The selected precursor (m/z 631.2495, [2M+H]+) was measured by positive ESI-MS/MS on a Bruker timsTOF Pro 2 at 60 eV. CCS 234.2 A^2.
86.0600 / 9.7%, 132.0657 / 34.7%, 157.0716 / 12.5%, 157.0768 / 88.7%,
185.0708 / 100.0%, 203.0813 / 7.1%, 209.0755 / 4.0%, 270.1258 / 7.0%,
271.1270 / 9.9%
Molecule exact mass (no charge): 315.1219. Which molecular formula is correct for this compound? C16H17N3O4. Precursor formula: C32H35N6O8+. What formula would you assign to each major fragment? 185.0708 C11H9N2O+; 157.0768 C10H9N2+; 132.0657 C5H10NO3+. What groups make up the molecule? carboxylic acid; amide; benzene ring; morpholine; pyrazole. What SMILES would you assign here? O=C(O)C1COCCN1C(=O)Cc1ccc(-n2cccn2)cc1.
